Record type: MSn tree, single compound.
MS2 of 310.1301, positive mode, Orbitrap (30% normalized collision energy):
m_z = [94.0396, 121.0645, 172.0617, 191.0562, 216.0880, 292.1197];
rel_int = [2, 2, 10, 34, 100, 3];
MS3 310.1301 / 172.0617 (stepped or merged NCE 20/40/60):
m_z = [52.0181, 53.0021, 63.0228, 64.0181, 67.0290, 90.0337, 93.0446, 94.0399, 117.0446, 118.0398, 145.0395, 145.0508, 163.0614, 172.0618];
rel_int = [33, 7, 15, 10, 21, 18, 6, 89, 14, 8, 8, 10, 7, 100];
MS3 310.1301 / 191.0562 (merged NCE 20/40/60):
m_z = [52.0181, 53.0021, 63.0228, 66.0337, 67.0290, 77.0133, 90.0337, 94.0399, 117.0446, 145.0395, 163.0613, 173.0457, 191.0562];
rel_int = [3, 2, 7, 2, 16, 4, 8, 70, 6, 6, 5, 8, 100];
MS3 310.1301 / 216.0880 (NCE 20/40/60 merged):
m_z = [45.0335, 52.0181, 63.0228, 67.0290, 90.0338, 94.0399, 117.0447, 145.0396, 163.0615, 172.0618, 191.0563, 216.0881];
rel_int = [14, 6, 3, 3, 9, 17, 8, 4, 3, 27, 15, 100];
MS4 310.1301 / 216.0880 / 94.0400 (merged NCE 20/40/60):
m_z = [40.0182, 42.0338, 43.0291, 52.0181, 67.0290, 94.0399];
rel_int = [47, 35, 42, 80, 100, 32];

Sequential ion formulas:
C16H16N5O2+, minus C8H10O2 gives C8H6N5+
C16H16N5O2+, minus C6H6O gives C10H10N5O+, minus C6H6N2O gives C4H4N3+
Adduct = [M+H]+
Formula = C16H15N5O2
Smiles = O=C(NCCOc1ccccc1)c1ccc(-n2cccn2)nn1
